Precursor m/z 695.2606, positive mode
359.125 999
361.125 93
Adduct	[2M+Na]+
Formula	C16H21ClN4O2
Rdbe	8
Instrument	Bruker timsTOF Pro 2
Collision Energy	60 eV
Ccs	259.0
